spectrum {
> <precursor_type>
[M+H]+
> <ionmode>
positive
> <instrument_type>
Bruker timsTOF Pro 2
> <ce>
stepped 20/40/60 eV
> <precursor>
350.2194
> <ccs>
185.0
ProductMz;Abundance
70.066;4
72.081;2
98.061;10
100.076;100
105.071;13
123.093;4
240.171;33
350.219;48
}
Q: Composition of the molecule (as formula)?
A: C17H27N5O3
Q: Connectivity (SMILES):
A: N1(CC(=O)N2CCN(C(C)c3nc(C4CC4)no3)CC2)CCOCC1
